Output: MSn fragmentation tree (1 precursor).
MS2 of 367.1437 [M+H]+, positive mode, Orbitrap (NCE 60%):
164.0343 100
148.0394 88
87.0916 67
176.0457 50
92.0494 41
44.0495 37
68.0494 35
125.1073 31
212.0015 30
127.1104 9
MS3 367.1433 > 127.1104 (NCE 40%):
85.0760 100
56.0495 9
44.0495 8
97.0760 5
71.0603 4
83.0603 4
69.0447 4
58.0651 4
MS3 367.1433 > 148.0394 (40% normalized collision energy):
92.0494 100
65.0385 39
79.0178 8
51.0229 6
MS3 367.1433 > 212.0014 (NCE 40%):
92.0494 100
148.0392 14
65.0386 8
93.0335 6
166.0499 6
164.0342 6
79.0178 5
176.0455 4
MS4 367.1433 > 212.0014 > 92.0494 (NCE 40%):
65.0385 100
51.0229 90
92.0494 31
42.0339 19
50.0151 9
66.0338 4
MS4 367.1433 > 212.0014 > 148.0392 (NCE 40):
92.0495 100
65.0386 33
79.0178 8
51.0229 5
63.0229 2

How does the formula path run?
C16H23N4O4S+ -(C10H10NO4S)-> C6H13N3+
C16H23N4O4S+ -(C8H17N3O2S)-> C8H6NO2+
C16H23N4O4S+ -(C8H17N3)-> C8H6NO4S+ -(C2O4S)-> C6H6N+
C16H23N4O4S+ -(C8H17N3)-> C8H6NO4S+ -(O2S)-> C8H6NO2+
Predicted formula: C16H22N4O4S. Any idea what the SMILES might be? Cn1c(=O)oc2cc(S(=O)(=O)N3CCC(N4CCNCC4)C3)ccc21.
